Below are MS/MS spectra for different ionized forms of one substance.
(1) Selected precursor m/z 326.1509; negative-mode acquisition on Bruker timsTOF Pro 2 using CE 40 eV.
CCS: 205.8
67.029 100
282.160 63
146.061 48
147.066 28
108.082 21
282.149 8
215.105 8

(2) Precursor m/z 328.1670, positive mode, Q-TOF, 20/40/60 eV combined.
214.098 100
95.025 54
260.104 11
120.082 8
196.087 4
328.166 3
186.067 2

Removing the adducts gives 327.1582 from 326.1509 as [M-H]-, 327.1597 from 328.1670 as [M+H]+.
Q: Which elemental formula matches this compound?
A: C18H21N3O3
Q: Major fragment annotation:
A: from the [M+H]+ precursor, 260.104 C13H14N3O3+, 214.098 C12H12N3O+, 196.087 C12H10N3+, 120.082 C8H10N+, 95.025 C4H3N2O+
Q: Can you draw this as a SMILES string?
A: CC(C(=O)O)c1cccc(NC(=O)c2ccnn2C2CCCC2)c1
